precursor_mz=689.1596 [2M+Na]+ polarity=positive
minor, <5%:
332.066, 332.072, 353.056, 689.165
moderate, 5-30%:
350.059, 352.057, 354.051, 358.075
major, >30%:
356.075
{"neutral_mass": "333.0846", "formula": "C14H17F2NO4S", "instrument": "Bruker timsTOF Pro 2", "collision_energy": "20 eV", "ccs": "244.8"}
